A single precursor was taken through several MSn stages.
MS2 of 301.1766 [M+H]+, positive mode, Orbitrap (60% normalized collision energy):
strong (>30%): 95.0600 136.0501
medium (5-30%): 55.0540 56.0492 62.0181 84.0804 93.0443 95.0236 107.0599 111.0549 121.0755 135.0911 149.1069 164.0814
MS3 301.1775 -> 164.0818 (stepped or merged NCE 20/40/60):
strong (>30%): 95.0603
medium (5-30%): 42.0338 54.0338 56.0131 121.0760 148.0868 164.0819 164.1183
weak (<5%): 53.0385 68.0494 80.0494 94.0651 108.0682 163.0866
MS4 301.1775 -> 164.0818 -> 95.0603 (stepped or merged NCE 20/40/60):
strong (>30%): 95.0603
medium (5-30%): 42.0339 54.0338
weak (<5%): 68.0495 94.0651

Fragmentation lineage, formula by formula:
C15H21N6O+ -(C7H11N3)-> C8H10N3O+ -(C3H3NO)-> C5H7N2+
{"formula": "C15H20N6O", "smiles": "Cc1nccc(NC(=O)N2CCC(c3cnn(C)c3)CC2)n1"}
